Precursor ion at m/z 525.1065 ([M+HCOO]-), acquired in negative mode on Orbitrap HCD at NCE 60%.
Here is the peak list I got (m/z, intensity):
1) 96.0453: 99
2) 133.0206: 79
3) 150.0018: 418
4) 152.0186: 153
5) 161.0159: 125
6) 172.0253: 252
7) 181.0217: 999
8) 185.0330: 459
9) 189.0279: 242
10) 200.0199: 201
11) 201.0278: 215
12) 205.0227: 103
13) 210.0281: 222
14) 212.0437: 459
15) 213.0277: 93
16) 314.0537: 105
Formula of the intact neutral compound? C21H19F3N4O4S
Translate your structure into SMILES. c1ccc(SCc2cc(C)no2)c(C(=O)NCCNc2ccc(C(F)(F)F)cc2[N+](=O)[O-])c1
